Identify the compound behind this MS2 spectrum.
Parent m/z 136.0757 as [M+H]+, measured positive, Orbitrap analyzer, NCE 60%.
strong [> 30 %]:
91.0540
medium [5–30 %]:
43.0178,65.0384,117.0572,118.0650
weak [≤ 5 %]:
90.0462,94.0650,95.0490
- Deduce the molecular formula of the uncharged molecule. C8H9NO
- So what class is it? Carbonyl compounds
- SMILES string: CC(=O)c1ccccc1N
- Proposed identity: 2'-Aminoacetophenone
- Which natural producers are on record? Vitis vinifera, Castanopsis cuspidata
